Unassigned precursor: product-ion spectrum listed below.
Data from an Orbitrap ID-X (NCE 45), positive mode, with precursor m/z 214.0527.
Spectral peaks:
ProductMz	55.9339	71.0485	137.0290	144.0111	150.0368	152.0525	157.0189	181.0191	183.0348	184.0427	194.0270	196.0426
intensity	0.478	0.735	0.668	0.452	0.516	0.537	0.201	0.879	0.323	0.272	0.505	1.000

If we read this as [M+H]+, the neutral should be 214.0527 - 1.0073 = 213.0454 Da.
Formula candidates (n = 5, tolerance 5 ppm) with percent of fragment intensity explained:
C9H11NO3S -2.5 ppm, 93%
C6H9F2NO5 +2.6 ppm, 11%
C7H5F2N5O -3.7 ppm, 48%
The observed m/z 137.0290 matches C7H7NS+, which is contained in C9H11NO3S and absent from C7H5F2N5O.
Result: C9H11NO3S explains the most MS/MS signal at -2.5 ppm, RDBE 5.
So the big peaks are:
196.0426 C9H10NO2S+, loss of water (H2O)
181.0191 C8H7NO2S+, loss of CH5O
152.0525 C8H10NS+, loss of CH2O3
150.0368 C8H8NS+, loss of CH4O3
144.0111 C5H6NO2S+, loss of C4H6O
137.0290 C7H7NS+, loss of C2H5O3
71.0485 C4H7O+, loss of C5H5NO2S
Product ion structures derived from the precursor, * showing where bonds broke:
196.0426 *C(=O)c1sc(C2CCCO2)nc1C
181.0191 *C(=O)c1sc(C2CCCO2)nc1*
144.0111 *c1nc(C)c(C(=O)O)s1
71.0485 *C1CCCO1
Structure: O=C(O)c1sc(C2CCCO2)nc1C (C9H11NO3S).
